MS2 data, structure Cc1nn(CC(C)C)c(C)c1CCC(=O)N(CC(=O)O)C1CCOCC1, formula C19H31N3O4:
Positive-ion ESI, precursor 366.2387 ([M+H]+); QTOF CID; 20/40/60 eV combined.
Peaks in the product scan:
**TALL (>30%)** 109.077 [C6H9N2+] 165.140 [C10H17N2+] 225.161 366.239 [C19H32N3O4+]
**MEDIUM (5-30%)** 160.098 [C7H14NO3+] 169.098 207.150 [C12H19N2O+]
**SHORT (<5%)** 151.088 [C8H11N2O+]
Ion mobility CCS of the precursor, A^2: 188.4
